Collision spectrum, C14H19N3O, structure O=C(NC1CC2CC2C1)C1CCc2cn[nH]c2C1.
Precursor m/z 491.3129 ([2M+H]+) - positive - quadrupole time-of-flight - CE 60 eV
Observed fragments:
strong (>30%): 121.0768 81.0708
medium (5-30%): 246.1609 166.0979 149.0714 98.0976 79.0559
weak (<5%): 94.0662
